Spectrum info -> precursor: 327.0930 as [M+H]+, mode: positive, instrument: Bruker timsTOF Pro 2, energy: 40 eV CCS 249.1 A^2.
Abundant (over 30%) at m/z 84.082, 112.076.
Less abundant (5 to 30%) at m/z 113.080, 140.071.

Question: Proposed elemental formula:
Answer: C15H19ClN2O2S
Question: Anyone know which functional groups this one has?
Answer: amide; lactam; thioether; benzene ring; aryl chloride
Question: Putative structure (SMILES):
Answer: C(CNC(=O)CN1CCCCC1=O)Sc1ccc(Cl)cc1
Question: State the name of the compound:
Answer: N-{2-[(4-chlorophenyl)sulfanyl]ethyl}-2-(2-oxopiperidin-1-yl)acetamide
